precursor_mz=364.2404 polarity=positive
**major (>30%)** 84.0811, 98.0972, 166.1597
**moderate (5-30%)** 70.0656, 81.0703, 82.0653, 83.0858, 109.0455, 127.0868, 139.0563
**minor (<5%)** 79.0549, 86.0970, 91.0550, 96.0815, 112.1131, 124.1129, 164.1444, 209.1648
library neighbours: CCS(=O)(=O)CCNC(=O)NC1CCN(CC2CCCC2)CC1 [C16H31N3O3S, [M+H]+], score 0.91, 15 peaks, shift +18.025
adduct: [M+H]+
formula: C20H30FN3O2
diagnostic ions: 109.0455 = fluorobenzyl; 84.0811 = tetrahydropyridinium (piperidine type)
smiles: COc1cc(F)cc(CNC(=O)NC2CCN(CC3CCCC3)CC2)c1
instrument: Bruker timsTOF Pro 2
collision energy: 60 eV
ccs: 190.6
